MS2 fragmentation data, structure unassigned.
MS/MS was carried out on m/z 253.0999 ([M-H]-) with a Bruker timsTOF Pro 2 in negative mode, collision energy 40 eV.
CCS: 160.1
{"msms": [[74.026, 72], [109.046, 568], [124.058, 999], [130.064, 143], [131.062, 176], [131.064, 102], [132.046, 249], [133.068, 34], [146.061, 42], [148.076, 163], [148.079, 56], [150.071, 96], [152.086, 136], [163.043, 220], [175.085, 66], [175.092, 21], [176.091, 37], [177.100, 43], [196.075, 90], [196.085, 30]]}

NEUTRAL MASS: 254.1067
PRECURSOR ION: C12H14FN2O3-
FORMULA: C12H15FN2O3
SMILES: Cc1ccc(F)c(OCC(=O)NC(C)C(N)=O)c1
